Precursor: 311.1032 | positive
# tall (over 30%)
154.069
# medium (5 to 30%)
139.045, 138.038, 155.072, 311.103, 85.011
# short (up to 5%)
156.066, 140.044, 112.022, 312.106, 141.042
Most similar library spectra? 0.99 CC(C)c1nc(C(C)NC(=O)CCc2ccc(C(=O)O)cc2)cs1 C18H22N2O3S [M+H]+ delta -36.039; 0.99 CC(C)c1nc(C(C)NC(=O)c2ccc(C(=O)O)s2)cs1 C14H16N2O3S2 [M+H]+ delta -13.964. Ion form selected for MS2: [M+H]+. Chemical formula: C15H16F2N2OS. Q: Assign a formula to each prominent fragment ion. 139.045 C7H9NS+. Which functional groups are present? amide; benzene ring; thiazole; aryl fluoride. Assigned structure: O=C(NC(C)c1csc(C(C)C)n1)c1cccc(F)c1F. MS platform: Bruker timsTOF Pro 2. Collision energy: stepped 20/40/60 eV. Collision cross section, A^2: 168.3.
